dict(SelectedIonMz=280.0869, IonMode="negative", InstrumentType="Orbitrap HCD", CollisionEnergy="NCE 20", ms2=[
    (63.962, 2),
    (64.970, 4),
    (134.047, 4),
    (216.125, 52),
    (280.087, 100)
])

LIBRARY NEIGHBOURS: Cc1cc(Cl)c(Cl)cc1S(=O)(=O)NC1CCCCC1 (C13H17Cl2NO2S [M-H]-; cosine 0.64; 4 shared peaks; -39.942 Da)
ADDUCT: [M-H]-
NEUTRAL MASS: 281.0946
FORMULA: C11H15N5O2S
NEUTRAL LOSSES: O2S (sulfur dioxide) to 216.125
GROUPS: sulfone; pyrazole; pyrimidine
SMILES: O=S1(=O)CCC(CNc2ncnc3[nH]ncc23)CC1
